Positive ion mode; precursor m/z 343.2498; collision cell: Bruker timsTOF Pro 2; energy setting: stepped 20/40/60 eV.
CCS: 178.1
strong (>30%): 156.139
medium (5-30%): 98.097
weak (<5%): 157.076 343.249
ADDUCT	[M+H]+
FORMULA	C20H30N4O
FRAGMENTS	156.139 C9H18NO+, 98.097 C6H12N+
SMILES	Cc1nc2ccccc2nc1CN(C)CC1CCN(CC(C)O)CC1
